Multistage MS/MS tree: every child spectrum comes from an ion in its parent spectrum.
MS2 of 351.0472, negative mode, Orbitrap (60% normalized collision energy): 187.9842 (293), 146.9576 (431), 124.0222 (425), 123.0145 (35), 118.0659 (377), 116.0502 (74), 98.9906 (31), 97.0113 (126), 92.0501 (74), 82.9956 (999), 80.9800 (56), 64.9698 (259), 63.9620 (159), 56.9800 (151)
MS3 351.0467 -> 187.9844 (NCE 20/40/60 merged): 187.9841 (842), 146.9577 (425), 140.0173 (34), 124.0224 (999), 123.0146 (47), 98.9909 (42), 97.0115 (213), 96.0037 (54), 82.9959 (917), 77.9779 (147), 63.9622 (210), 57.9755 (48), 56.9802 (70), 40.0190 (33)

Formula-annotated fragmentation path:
C15H15N2O4S2- -(C9H9NO2)-> C6H6NO2S2-
Which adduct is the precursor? [M-H]-
Proposed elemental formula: C15H16N2O4S2
Connectivity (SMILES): N1(S(=O)(=O)c2csc(C(=O)O)c2)CCN(c2ccccc2)CC1
